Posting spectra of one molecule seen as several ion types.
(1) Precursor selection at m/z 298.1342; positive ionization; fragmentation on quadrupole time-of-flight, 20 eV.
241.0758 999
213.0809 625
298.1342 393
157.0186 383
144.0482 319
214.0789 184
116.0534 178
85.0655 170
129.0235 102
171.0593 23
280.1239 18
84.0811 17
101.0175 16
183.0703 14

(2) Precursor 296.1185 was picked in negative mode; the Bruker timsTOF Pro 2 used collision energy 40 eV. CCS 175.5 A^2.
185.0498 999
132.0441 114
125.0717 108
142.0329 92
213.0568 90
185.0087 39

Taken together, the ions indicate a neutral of 297.1269 from 298.1342 as [M+H]+, 297.1258 from 296.1185 as [M-H]-.
{"formula": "C12H19N5O2S", "fragments": "from the [M+H]+ precursor, 241.0758 C9H13N4O2S+, 213.0809 C8H13N4OS+, 157.0186 C4H5N4OS+, 144.0482 C6H10NOS+, 116.0534 C5H10NS+", "smiles": "CC(Sc1nnnn1C1CCOCC1)C(=O)NC1CC1"}
